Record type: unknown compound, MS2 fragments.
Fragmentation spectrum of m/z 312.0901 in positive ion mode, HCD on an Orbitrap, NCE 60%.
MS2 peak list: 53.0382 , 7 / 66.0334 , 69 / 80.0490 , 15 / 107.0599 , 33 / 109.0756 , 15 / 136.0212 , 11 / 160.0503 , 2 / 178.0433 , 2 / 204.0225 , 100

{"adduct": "[M+H]+", "formula": "C15H13N5OS", "smiles": "Cc1ncnc(C(=O)Nc2nc(-c3ccccn3)cs2)c1C"}
